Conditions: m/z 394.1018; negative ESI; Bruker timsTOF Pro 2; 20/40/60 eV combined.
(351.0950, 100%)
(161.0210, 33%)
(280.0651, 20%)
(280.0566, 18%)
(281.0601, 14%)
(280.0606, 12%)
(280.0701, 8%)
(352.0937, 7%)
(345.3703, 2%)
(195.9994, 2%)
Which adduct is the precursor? [M-H]-. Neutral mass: 395.1093. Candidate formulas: C18H16F3N3O4 (-0.5 ppm), C16H27ClNO4PS (+1.0 ppm), C13H25ClF3N3OS2 (+2.8 ppm), C16H21F3NO5P (-4.7 ppm), C11H26ClN3O8S (-9.7 ppm); 164 CHNOPSFCl formulas within 10 ppm. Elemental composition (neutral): C18H16F3N3O4. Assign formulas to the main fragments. 351.0950 C17H14F3N2O3-. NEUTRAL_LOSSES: CHNO (isocyanic acid) to 351.0950. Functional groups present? amide, imide, urea, benzene ring, trifluoromethyl. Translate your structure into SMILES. NC(=O)NC(=O)CCNC(=O)c1cccc(Oc2cccc(C(F)(F)F)c2)c1.
